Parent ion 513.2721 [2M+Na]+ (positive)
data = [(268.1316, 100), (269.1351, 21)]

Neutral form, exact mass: 245.1416
What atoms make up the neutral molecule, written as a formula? C15H19NO2
Instrument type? Bruker timsTOF Pro 2
CE: 20/40/60 eV combined
CCS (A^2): 240.6
